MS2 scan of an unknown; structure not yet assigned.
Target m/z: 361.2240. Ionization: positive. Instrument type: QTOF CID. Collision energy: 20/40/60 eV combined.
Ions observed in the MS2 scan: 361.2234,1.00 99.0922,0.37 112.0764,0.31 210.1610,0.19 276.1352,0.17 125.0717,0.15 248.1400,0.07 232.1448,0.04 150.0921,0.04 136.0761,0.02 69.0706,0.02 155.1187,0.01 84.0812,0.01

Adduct [M+H]+ -> M = 361.2240 - 1.0073 = 360.2167 Da
For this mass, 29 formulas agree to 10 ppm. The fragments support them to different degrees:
C12H28N10OS -0.3 ppm, 100%
C19H28N4O3 +1.6 ppm, 100%
C17H33N2O4P -3.0 ppm, 100%
Fragment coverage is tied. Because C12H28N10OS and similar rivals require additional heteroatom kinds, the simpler C19H28N4O3 is chosen (+1.6 ppm; RDBE 8).
Working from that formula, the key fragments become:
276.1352 C14H18N3O3+, loss of piperidine (C5H11N)
248.1400 C13H18N3O2+, loss of C6H11NO
232.1448 C13H18N3O+, loss of C6H11NO2
210.1610 C11H20N3O+, loss of C8H9NO2
125.0717 C6H9N2O+, loss of C13H20N2O2
112.0764 C6H10NO+, loss of C13H19N3O2
99.0922 C5H11N2+, loss of C14H18N2O3
This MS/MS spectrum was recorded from COc1ccc(NC(=O)CN2CCN(C(=O)N3CCCCC3)CC2)cc1, which has the formula C19H28N4O3.
